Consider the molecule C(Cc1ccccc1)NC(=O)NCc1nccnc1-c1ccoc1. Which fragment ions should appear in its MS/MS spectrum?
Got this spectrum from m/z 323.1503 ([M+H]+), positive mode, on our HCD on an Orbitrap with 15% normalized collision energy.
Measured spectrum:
[176.0819 100% | 202.0613 31% | 122.0963 14% | 159.0553 12% | 323.1497 8% | 105.0697 2%]
